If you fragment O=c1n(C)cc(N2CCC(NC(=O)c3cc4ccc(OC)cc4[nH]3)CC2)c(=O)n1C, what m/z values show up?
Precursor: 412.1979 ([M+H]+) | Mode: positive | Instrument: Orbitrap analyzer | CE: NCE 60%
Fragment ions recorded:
> ion at 83.060, 3.0
> ion at 119.049, 20.8
> ion at 146.060, 31.1
> ion at 148.076, 4.3
> ion at 161.047, 7.8
> ion at 168.077, 96.0
> ion at 174.055, 100.0
> ion at 222.124, 5.0
